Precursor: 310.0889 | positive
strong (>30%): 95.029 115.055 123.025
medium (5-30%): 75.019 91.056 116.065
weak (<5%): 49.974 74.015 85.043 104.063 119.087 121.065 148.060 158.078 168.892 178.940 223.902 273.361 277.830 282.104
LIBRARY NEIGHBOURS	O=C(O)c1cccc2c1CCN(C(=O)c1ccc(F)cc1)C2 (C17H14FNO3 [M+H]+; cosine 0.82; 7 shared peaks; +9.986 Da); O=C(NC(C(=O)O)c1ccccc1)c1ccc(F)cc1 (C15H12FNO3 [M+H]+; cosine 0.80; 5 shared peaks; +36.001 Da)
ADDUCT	[M+Na]+
FORMULA	C13H18FNO3S
FRAGMENTS	123.025 C7H4FO+, 95.029 C6H4F+, 74.015 C6H2+
SMILES	CCS(=O)(=O)CC(C)N(C)C(=O)c1cccc(F)c1
NAME	N-[1-(ethanesulfonyl)propan-2-yl]-3-fluoro-N-methylbenzamide
INSTRUMENT	Bruker timsTOF Pro 2
COLLISION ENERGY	60 eV
CCS	169.0
